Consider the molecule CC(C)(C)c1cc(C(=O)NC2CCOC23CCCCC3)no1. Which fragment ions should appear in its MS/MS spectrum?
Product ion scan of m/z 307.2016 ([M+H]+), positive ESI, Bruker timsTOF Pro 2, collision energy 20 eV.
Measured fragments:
79.0545	4	C6H7+
93.0702	10	C7H9+
95.0858	4	C7H11+
121.1015	79	C9H13+
139.1124	23	C9H15O+
152.0714	7	C8H10NO2+
169.0977	100	C8H13N2O2+
289.1922	10	C17H25N2O2+
307.2027	33	C17H27N2O3+
Collision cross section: 179.8
